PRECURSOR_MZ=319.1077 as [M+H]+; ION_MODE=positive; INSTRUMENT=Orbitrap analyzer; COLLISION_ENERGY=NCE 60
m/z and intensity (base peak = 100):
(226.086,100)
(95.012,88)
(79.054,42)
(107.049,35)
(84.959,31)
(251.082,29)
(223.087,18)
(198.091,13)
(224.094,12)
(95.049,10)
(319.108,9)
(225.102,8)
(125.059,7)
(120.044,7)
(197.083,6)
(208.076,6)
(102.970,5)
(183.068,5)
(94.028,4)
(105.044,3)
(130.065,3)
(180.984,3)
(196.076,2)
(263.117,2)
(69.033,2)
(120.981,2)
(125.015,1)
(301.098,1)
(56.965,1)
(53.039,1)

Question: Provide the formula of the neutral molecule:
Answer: C19H14N2O3
Question: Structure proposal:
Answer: Cc1ccc2nc(-c3ccc(NC(=O)c4ccco4)cc3)oc2c1
